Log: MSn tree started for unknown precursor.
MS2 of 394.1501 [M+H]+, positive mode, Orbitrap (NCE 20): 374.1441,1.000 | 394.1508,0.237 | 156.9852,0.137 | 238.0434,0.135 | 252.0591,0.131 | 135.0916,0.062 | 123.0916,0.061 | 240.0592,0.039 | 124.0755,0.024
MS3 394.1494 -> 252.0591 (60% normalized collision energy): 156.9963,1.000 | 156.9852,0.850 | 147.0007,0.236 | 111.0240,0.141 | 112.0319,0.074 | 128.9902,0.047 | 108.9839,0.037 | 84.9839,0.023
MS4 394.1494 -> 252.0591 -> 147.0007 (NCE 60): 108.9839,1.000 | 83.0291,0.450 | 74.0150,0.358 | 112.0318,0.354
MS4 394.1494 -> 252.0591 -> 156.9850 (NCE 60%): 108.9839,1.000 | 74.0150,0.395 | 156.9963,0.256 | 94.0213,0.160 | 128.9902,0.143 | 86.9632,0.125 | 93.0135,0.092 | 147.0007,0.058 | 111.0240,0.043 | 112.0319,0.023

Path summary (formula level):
C20H23ClF2N3O+ -(C7H11FN2)-> C13H12ClFNO+ -(C6H9N)-> C7H3ClFO+
formula: C20H22ClF2N3O
smiles: Cc1ccc(CNCC2(F)CCN(C(=O)c3ccc(F)c(Cl)c3)CC2)nc1
name: Befiradol
